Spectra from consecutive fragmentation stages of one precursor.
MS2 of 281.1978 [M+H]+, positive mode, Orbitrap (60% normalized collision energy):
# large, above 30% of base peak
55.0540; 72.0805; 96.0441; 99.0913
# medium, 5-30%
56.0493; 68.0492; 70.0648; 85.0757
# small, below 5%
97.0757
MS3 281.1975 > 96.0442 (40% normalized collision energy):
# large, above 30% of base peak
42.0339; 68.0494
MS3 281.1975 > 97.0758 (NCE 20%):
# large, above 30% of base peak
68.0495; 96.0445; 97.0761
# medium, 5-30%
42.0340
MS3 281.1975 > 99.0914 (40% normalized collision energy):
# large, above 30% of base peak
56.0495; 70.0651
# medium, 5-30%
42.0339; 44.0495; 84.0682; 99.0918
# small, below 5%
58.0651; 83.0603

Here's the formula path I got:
C14H25N4O2+ -(C9H19N3O)-> C5H6NO+
C14H25N4O2+ -(C9H16N2O2)-> C5H9N2+
C14H25N4O2+ -(C9H14N2O2)-> C5H11N2+
Formula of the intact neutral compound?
C14H24N4O2
Any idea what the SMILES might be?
O=C(C(N)C(C)C)N1CCN(Cc2cc(C)no2)CC1
